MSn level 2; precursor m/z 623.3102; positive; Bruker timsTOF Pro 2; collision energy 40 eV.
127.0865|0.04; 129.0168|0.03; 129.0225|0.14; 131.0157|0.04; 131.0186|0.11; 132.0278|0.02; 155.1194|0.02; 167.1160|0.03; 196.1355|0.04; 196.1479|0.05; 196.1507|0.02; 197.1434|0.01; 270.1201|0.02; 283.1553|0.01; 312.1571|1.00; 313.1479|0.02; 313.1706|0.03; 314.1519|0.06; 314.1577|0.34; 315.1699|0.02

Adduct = [2M+H]+
Formula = C14H22ClN5O
Groups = tertiary amine, urea, piperidine, pyrazole, aryl chloride
Smiles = CC(C)N1C(=O)NC2CN(Cc3c(Cl)cnn3C)CCC21
